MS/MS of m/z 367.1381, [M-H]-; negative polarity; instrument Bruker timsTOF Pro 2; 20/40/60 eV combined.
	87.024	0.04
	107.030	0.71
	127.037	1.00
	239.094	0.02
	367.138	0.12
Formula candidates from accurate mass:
C20H18F2N4O (+1.4 ppm), C22H24O3S (+2.1 ppm), C14H29ClN4OS2 (-4.8 ppm), C18H20N6OS (+9.4 ppm); 92 CHNOPSFCl formulas within 10 ppm
Assigned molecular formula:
C20H18F2N4O
For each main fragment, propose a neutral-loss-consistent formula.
127.037 C7H5F2-, 107.030 C7H4F-, 87.024 C7H3-
Proposed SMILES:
Cc1cc(F)c(C(=O)Nc2ccc(-c3nnc4n3CCCC4)cc2)c(F)c1
